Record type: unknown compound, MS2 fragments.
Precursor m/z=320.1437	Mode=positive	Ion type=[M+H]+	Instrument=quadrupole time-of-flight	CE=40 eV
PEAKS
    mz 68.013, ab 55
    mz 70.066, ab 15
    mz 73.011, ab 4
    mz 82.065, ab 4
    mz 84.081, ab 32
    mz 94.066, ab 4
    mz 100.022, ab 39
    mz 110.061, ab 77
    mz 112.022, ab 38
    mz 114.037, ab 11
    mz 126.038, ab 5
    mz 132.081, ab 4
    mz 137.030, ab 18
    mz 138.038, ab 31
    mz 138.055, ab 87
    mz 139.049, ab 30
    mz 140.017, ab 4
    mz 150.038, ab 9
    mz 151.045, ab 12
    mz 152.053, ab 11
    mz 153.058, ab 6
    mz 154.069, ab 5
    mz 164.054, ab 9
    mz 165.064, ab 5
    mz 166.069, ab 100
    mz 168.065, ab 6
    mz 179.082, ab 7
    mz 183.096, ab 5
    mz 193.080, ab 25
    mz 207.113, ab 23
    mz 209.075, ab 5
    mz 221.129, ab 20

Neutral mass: 319.1354
Which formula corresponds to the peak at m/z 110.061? C6H8NO+
How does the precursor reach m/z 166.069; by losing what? C7H10N2O2
Formula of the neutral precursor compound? C16H21N3O2S
Canonical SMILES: Cc1csc(C2CCCCN2C(=O)c2cc(C(C)C)no2)n1
